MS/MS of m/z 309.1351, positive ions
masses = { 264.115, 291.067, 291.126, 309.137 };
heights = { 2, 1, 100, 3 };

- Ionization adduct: [M+H]+
- Possible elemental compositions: C11H22Cl2N6 (-1.5 ppm), C17H16N4O2 (+1.6 ppm), C14H17FN4O3 (-2.1 ppm), C9H20N6O4S (+3.7 ppm), C16H21ClN2O2 (-4.3 ppm); 19 CHNOPSFCl formulas within 5 ppm
- Molecular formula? C17H16N4O2
- Assigned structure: OC(CNc1ncnc2ncccc12)c1ccc2c(c1)CCO2
- Instrument: Orbitrap ID-X
- Which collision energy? NCE 20
